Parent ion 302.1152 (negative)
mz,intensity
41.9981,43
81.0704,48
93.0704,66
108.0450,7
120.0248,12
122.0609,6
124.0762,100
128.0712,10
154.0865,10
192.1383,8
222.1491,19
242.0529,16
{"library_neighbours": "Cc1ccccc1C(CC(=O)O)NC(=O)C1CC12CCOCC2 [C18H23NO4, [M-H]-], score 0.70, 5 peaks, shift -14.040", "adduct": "[M+Cl]-", "candidate_formulas": "C15H22FNS (+0.4 ppm), C7H18FN7O3 (+1.1 ppm), C12H23F2NOS (-3.9 ppm), C14H21NO4 (-4.7 ppm); 7 CHNOPSFCl formulas within 5 ppm", "formula": "C14H21NO4", "precursor_ion": "C14H21ClNO4-", "fragments": "124.0762 C7H10NO-, 93.0704 C7H9-, 81.0704 C6H9-", "smiles": "C1(C(=O)N2CCCC(C(=O)O)C2)CC12CCOCC2", "instrument": "Orbitrap ID-X", "collision_energy": "60% (normalized)"}
